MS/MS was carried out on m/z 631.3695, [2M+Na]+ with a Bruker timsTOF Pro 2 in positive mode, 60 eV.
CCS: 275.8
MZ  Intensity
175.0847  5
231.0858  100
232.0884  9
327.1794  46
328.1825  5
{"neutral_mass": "304.1899", "formula": "C16H24N4O2", "precursor_ion": "C32H48N8NaO4+", "smiles": "CC1(C)CN(C(=O)c2cn(C3CCOCC3)nn2)C1C1CC1"}
